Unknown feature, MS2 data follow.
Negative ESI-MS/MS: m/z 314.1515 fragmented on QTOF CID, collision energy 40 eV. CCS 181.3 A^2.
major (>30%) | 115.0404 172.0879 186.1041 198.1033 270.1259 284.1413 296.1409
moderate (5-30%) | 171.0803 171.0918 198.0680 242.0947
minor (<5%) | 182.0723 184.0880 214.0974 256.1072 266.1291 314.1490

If [M-H]- is correct, the neutral compound is 314.1515 + 1.0073 = 315.1588 Da.
Accurate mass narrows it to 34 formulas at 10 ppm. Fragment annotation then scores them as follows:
C8H23FN7O3P +1.2 ppm, 95%
C17H21N3O3 +1.5 ppm, 100%
C9H25N5O5S +3.6 ppm, 99%
C15H26NO4P -3.7 ppm, 99%
C10H26N3O6P +9.1 ppm, 87%
Coverage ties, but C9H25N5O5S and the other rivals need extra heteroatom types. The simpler C17H21N3O3 is right (+1.5 ppm; RDBE 9).
Top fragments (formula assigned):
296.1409 C17H18N3O2-, loss of water (H2O)
284.1413 C16H18N3O2-, loss of formaldehyde (CH2O)
270.1259 C15H16N3O2-, loss of C2H4O
242.0947 C13H12N3O2-, loss of C4H8O
198.1033 C12H12N3-, loss of C5H8O3
198.0680 C11H8N3O-, loss of C6H12O2
186.1041 C11H12N3-, loss of C6H8O3
172.0879 C10H10N3-, loss of C7H10O3
171.0918 C11H11N2-, loss of C6H9NO3
Rough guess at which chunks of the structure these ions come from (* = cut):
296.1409 *CCn1nc(-c2ccccc2C)cc1NC(=O)C1CCCO1
284.1413 *Cn1nc(-c2ccccc2C)cc1NC(=O)C1CCCO1
270.1259 *n1nc(-c2ccccc2C)cc1NC(=O)C1CCCO1
242.0947 *C(=O)Nc1cc(-c2ccccc2C)nn1CCO
Formula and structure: C17H21N3O3; Cc1ccccc1-c1cc(NC(=O)C2CCCO2)n(CCO)n1
